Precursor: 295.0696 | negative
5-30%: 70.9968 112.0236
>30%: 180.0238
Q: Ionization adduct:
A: [M-H]-
Q: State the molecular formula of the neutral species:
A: C12H16N4OS2
Q: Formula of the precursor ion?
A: C12H15N4OS2-
Q: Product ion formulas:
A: 112.0236 C5H6NS-
Q: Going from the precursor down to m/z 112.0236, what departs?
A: C7H9N3OS
Q: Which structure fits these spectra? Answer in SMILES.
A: c1(C(=O)Nc2nnc(CC(C)C)s2)sc(C)nc1C
Q: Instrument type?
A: Bruker timsTOF Pro 2
Q: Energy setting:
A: 40 eV
Q: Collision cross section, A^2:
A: 175.2
